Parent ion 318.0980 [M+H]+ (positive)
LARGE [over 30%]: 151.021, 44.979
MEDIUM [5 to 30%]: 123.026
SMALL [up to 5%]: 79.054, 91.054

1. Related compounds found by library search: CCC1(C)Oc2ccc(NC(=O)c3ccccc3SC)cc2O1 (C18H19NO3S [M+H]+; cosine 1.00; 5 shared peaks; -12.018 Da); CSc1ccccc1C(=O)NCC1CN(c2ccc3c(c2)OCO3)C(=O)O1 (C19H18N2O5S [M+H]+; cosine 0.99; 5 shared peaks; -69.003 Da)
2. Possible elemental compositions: C17H19NOS2 (-0.3 ppm), C11H18F3NO4S (-0.4 ppm), C10H17F2NO8 (-4.7 ppm); 26 CHNOPSFCl formulas within 5 ppm
3. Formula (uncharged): C17H19NOS2
4. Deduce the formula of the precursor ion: C17H20NOS2+
5. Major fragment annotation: 151.021 C8H7OS+; 123.026 C7H7S+; 79.054 C6H7+; 44.979 CHS+
6. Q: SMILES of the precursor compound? CSc1ccccc1C(=O)N1CCC(c2cccs2)CC1
7. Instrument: Orbitrap ID-X
8. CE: 60% (normalized)
